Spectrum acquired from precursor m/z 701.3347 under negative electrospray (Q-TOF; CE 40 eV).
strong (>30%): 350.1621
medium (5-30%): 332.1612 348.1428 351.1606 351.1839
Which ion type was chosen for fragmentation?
[2M-H]-
Which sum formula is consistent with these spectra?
C19H21N5O2
